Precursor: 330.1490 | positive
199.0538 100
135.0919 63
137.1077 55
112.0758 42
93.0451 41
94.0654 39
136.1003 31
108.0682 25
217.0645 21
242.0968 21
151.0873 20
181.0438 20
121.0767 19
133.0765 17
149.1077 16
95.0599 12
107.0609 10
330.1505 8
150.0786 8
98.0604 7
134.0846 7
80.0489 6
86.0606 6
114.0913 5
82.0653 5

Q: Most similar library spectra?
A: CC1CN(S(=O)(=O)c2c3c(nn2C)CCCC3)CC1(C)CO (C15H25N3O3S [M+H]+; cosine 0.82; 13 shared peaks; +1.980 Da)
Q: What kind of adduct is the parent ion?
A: [M+H]+
Q: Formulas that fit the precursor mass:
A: C13H21FN5O2P (+0.1 ppm), C14H23N3O4S (+2.4 ppm), C10H23N3O9 (-5.2 ppm), C12H26ClFN3O2P (-5.5 ppm), C14H20FN3O5 (+9.2 ppm); 48 CHNOPSFCl formulas within 10 ppm
Q: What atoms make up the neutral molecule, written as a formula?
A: C14H23N3O4S
Q: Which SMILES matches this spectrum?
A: C1CCCc2c1nn(C)c2S(=O)(=O)N1CCOC(C(C)O)C1
Q: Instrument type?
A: Bruker timsTOF Pro 2
Q: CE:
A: 40 eV
Q: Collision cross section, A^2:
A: 175.4
